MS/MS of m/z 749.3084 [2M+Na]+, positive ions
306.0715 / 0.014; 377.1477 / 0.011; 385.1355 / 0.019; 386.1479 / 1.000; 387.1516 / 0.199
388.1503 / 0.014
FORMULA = C21H21N3O3
INSTRUMENT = Bruker timsTOF Pro 2
COLLISION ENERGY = stepped 20/40/60 eV
CCS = 260.3
